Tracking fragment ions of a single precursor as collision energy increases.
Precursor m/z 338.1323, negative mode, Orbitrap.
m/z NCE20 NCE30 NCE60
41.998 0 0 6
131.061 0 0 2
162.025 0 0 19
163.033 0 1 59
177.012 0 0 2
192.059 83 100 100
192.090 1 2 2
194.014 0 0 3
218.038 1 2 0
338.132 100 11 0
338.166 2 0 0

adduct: [M-H]-
fragments: 163.033 C8H7N2S-, 162.025 C8H6N2S-
formula: C19H21N3OS
smiles: CCC(C(=O)NCCc1ncc(-c2cccs2)[nH]1)c1ccccc1
